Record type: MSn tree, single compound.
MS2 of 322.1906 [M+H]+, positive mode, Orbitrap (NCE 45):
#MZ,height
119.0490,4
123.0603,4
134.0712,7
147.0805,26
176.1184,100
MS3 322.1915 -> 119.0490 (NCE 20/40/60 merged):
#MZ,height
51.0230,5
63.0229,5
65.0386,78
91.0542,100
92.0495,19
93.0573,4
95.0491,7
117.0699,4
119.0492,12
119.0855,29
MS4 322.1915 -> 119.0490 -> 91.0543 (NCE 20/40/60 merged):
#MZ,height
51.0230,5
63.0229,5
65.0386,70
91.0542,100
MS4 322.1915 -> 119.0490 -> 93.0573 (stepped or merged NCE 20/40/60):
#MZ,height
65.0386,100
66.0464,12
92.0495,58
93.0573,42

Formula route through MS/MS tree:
C20H24N3O+ -(C12H17N3)-> C8H7O+ -(CO)-> C7H7+
Best-fit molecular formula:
C20H23N3O
Output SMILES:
C=CCc1cccc(CNc2nc3ccccc3n2CCC)c1O
